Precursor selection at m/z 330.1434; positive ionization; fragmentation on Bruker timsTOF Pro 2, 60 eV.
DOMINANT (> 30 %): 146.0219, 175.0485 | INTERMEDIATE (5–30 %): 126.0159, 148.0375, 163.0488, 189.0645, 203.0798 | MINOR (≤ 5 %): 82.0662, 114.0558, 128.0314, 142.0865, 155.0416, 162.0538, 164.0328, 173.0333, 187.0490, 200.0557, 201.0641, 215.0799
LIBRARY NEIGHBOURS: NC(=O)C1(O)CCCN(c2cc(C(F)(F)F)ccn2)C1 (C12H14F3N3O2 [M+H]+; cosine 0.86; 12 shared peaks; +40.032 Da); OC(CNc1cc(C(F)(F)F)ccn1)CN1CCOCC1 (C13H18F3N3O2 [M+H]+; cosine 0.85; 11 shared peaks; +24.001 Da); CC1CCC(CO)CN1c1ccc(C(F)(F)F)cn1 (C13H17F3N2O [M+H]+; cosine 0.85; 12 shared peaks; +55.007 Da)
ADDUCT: [M+H]+
CANDIDATE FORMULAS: C12H20ClN7O2 (-1.8 ppm), C15H18F3N3O2 (+3.1 ppm), C13H23N5OS2 (+5.2 ppm); 48 CHNOPSFCl formulas within 10 ppm
FORMULA: C15H18F3N3O2
RDBE: 7
SMILES: O=C1OCCC1N1CCCN(c2ccc(C(F)(F)F)cn2)CC1
